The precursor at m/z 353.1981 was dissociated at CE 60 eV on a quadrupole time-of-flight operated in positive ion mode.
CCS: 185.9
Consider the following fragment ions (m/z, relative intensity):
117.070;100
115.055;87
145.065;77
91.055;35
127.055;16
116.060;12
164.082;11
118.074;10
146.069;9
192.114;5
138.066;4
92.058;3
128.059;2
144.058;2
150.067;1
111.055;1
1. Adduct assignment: [M+H]+
2. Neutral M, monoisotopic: 352.1899
3. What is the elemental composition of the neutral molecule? C20H24N4O2
4. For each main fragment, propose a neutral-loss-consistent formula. 145.065 C10H9O+; 127.055 C10H7+; 117.070 C9H9+; 115.055 C9H7+; 91.055 C7H7+
5. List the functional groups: secondary amine, benzene ring, piperidine, furan
6. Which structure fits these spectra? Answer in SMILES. CC(NC1CCCN(c2nccn(C)c2=O)C1)c1cc2ccccc2o1
7. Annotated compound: 3-(3-{[1-(1-benzofuran-2-yl)ethyl]amino}piperidin-1-yl)-1-methyl-1,2-dihydropyrazin-2-one
